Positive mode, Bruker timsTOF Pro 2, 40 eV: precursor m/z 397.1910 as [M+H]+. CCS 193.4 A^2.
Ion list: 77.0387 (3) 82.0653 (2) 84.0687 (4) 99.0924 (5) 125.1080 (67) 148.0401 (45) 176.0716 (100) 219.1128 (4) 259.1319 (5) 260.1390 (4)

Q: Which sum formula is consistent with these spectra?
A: C18H28N4O4S
Q: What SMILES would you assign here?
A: CCN(CC)S(=O)(=O)N1CCN(CCCn2c(=O)oc3ccccc32)CC1
